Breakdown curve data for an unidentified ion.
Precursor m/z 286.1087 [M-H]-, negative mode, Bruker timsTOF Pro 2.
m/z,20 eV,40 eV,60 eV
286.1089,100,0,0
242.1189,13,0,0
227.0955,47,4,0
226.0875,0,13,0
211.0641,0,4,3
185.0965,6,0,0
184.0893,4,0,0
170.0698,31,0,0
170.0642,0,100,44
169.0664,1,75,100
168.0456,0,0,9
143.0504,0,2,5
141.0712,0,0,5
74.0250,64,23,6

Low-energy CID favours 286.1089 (C16H16NO4-), whereas high-energy CID favours 169.0664 (C12H9O-).
Which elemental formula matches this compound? C16H17NO4. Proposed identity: 2-[(2S)-2-(6-methoxynaphthalen-2-yl)propanamido]acetic acid. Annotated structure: COc1ccc2cc(C(C)C(=O)NCC(=O)O)ccc2c1.
